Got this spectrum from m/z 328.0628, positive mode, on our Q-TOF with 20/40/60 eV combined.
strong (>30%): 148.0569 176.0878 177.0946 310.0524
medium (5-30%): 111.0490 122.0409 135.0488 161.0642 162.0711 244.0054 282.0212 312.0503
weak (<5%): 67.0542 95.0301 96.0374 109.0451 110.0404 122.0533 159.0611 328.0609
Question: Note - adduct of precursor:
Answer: [M+H]+
Question: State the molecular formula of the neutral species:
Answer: C12H13F4NO3S
Question: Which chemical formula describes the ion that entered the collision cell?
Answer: C12H14F4NO3S+
Question: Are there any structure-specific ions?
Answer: 109.0451 = fluorobenzyl
Question: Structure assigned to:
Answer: 1-{[(4-fluoro-2-trifluoromethanesulfonylphenyl)amino]methyl}cyclobutan-1-ol
Question: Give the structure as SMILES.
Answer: O=S(=O)(c1cc(F)ccc1NCC1(O)CCC1)C(F)(F)F
